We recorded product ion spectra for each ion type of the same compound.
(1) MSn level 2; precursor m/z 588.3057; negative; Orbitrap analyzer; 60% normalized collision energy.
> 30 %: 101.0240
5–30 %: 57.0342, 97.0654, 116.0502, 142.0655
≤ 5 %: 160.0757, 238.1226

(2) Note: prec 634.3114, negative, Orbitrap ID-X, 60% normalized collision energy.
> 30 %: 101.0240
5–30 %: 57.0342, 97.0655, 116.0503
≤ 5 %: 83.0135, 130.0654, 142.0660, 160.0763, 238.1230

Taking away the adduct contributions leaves 589.3130 from 588.3057 as [M-H]-; 589.3132 from 634.3114 as [M+HCOO]-.
FORMULA	C34H43N3O6
FRAGMENTS	from the [M-H]- precursor, 238.1226 C16H16NO-, 142.0655 C10H8N-, 116.0502 C8H6N-, 97.0654 C6H9O-
SMILES	CC(=O)NC1CC(=O)C23C(=O)NC(Cc4c[nH]c5ccccc45)C2C(C)=C(C)C(O)C3C=CCC(C)C=C(C)C(O)C1O
